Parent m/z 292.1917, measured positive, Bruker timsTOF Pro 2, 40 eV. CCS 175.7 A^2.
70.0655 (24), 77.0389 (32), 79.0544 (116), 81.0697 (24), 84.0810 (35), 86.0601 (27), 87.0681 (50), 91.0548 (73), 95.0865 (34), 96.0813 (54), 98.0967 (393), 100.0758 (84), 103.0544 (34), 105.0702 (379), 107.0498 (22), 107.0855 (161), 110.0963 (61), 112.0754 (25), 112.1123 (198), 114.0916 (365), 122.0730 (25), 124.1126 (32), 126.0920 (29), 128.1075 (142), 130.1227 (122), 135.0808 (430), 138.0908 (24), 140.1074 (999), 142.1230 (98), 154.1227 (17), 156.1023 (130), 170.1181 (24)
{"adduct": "[M+H]+", "candidate_formulas": "C14H26FNO4 (-0.6 ppm), C10H25N7OS (+1.0 ppm), C17H25NO3 (+3.4 ppm), C15H22FN5 (-5.2 ppm), C11H26N5O2P (+6.9 ppm); 10 CHNOPSFCl formulas within 10 ppm", "formula": "C17H25NO3", "fragments": "140.1074 C8H14NO+, 135.0808 C9H11O+, 98.0967 C6H12N+", "smiles": "C1C(C)CC(CO)CN1C(=O)COc1ccc(C)c(C)c1"}
